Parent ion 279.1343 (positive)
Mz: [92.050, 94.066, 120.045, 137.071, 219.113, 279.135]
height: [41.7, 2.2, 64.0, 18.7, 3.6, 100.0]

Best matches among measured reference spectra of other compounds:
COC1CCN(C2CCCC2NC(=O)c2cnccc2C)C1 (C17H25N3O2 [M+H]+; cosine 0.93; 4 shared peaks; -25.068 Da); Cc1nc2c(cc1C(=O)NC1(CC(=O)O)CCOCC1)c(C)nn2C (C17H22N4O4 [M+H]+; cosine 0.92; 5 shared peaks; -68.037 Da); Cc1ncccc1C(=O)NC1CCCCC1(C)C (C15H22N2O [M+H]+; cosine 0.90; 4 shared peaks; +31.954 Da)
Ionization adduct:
[M+H]+
Formula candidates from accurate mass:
C14H24ClFS (-0.4 ppm), C14H18N2O4 (+1.3 ppm), C7H15F5N6 (-2.9 ppm), C17H17F3 (-4.4 ppm), C12H23FN2S2 (-5.9 ppm); 18 CHNOPSFCl formulas within 10 ppm
Formula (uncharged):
C14H18N2O4
Interpreted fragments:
137.071 C7H9N2O+, 120.045 C7H6NO+, 92.050 C6H6N+
In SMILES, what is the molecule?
Cc1ccncc1C(=O)NC1(CC(=O)O)CCOCC1
Instrument:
Bruker timsTOF Pro 2
CE:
20/40/60 eV combined
CCS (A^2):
166.2
